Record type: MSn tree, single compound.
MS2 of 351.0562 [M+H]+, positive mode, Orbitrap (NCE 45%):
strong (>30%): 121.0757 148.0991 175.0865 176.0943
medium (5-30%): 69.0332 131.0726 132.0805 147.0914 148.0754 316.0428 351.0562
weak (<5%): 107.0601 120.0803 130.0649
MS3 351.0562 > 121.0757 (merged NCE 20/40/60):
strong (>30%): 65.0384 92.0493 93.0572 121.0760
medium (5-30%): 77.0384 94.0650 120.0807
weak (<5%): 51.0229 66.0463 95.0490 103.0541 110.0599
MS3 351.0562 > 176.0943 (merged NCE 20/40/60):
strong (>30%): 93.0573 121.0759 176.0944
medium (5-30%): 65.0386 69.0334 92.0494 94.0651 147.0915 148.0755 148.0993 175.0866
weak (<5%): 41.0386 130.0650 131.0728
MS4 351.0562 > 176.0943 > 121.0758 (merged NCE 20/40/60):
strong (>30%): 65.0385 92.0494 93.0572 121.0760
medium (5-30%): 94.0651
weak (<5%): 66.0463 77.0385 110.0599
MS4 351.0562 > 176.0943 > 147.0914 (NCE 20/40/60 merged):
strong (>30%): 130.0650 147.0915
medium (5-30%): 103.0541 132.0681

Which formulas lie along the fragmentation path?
C16H16ClN2O3S+ -(C9H7ClO3S)-> C7H9N2+
C16H16ClN2O3S+ -(C6H4ClO2S)-> C10H12N2O+ -(C3H3O)-> C7H9N2+
C16H16ClN2O3S+ -(C6H4ClO2S)-> C10H12N2O+ -(CHO)-> C9H11N2+
1. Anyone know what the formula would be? C16H15ClN2O3S
2. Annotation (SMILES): O=C1CCCN1c1cccc(NS(=O)(=O)c2cccc(Cl)c2)c1
